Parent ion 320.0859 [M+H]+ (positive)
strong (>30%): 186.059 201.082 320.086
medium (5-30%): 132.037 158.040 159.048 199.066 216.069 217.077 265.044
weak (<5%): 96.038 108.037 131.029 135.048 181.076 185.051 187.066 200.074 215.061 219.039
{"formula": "C15H14FN3O2S", "fragments": "265.044 C12H10FN2O2S+; 201.082 C12H10FN2+; 158.040 C10H5FN+", "groups": "aniline nitrogen; sulfonamide; benzene ring; pyridine; aryl fluoride", "smiles": "CCC1=NS(=O)(=O)c2cccnc2N1c1ccc(F)c(C)c1", "name": "3-ETHYL-4-(4-FLUORO-3-METHYLPHENYL)-4H-PYRIDO[2,3-E][1,2,4]THIADIAZINE 1,1-DIOXIDE", "instrument": "Orbitrap ID-X, MSn scans merged into one pseudo-MS2", "collision_energy": "NCE 20/40/45/60 merged"}
